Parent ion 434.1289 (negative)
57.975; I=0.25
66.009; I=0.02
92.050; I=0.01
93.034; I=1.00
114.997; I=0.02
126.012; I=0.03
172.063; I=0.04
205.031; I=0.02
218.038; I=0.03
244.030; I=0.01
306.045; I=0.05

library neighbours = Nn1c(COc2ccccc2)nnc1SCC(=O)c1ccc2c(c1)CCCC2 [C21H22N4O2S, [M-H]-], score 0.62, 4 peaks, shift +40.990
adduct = [M-H]-
neutral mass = 435.1365
formula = C22H21N5O3S
fragments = 306.045 C15H8N5OS-, 93.034 C6H5O-
rdbe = 15
smiles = Cc1c(C(=O)CSc2n[nH]c(COc3ccccc3)n2)c(=O)n(-c2ccccc2)n1C
instrument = Orbitrap ID-X
collision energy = 60% (normalized)
